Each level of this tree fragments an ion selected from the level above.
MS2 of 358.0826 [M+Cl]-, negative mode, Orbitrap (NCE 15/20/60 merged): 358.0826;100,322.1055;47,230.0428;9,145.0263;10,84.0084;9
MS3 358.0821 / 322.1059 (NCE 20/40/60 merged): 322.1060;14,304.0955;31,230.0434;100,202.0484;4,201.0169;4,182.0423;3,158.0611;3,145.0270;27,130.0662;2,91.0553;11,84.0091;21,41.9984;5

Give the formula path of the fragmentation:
C17H16ClF3NO2-, minus ClH gives C17H15F3NO2-
What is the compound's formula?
C17H16F3NO2
Best-matching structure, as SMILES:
O=C(NCC(O)Cc1ccccc1)c1cccc(C(F)(F)F)c1
